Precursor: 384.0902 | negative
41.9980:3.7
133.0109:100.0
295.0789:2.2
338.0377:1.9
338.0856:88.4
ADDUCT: [M+HCOO]-
NEUTRAL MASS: 339.0929
FORMULA: C19H17NO3S
FRAGMENTS: 338.0856 C19H16NO3S-, 133.0109 C8H5S-, 41.9980 CNO-
GROUPS: ester, amide, benzene ring, thiophene
SMILES: CCCOC(=O)c1ccc(NC(=O)c2csc3ccccc23)cc1
NAME: propyl 4-[(1-benzothien-3-ylcarbonyl)amino]benzoate
INSTRUMENT: Orbitrap ID-X
COLLISION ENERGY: merged NCE 20/30/60
